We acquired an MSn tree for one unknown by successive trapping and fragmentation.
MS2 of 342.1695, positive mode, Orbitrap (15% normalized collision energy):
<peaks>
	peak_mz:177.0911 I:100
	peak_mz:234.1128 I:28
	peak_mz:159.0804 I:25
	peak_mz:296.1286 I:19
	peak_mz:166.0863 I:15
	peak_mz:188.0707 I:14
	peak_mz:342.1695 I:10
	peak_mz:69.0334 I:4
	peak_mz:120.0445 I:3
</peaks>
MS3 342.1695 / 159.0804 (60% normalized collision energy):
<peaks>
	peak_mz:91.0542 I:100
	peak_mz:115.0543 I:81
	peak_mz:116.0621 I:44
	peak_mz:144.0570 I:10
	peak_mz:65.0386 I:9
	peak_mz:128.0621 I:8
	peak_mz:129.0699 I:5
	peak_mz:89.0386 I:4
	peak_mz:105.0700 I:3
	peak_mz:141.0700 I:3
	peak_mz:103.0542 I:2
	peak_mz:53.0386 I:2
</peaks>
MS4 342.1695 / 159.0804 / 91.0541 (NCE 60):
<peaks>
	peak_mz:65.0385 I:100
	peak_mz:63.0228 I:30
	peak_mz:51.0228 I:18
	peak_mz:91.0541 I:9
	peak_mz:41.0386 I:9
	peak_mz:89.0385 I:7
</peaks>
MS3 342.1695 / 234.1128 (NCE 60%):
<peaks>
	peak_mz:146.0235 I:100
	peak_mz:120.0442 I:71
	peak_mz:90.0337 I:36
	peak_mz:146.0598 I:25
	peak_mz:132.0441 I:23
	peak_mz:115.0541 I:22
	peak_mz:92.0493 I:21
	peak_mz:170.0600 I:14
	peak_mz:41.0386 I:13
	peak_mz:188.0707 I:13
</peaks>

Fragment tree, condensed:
C20H24NO4+, minus C9H13NO3 gives C11H11O+, minus C4H4O gives C7H7+
C20H24NO4+, minus C7H8O gives C13H16NO3+
{"adduct": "[M+H]+", "formula": "C20H23NO4", "smiles": "CCOC(=O)c1ccccc1NC(=O)CCCOc1ccccc1C"}
